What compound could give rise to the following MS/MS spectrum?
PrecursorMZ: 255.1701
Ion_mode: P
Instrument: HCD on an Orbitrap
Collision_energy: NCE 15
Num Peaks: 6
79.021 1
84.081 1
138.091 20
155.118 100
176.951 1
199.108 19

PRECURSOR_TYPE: [M+H]+
Top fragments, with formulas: 199.108 C9H15N2O3+; 155.118 C8H15N2O+; 138.091 C8H12NO+
Neutral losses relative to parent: C4H8 (butene) to 199.108, C5H8O2 (C5H8O2 (Boc group as isobutene + CO2)) to 155.118
Formula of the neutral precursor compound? C13H22N2O3
Please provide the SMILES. O=C(NC1CCCN(C(=O)C=C)C1)OC(C)(C)C
